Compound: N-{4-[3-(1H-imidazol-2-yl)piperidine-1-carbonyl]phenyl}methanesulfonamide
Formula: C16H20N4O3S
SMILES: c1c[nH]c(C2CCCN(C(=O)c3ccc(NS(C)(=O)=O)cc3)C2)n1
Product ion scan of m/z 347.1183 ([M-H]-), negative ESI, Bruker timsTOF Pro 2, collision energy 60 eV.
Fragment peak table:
93.045 5 C5H5N2-
106.053 3
117.046 2 C7H5N2-
119.061 2 C7H7N2-
120.056 8 C6H6N3-
148.088 37 C8H10N3-
150.104 100 C8H12N3-
267.126 3 C15H15N4O-
CCS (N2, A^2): 197.2
